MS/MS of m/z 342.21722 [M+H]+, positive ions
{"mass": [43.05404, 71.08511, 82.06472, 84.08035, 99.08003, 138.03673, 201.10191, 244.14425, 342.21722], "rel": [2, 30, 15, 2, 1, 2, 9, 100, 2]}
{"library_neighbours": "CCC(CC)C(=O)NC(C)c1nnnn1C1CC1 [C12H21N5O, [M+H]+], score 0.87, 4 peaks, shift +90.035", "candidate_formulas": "C12H31N5O4S (+0.8 ppm), C20H27N3O2 (-1.1 ppm), C11H29FN7O2P (-1.4 ppm), C17H28FN3O3 (-4.5 ppm); 14 CHNOPSFCl formulas within 5 ppm", "formula": "C20H27N3O2", "fragments": "244.14425 C14H18N3O+, 82.06472 C5H8N+, 71.08511 C5H11+", "smiles": "CCC(CC)C(=O)N1CCC(Cc2nnc(-c3ccccc3)o2)CC1", "instrument": "Orbitrap ID-X", "collision_energy": "NCE 30%"}
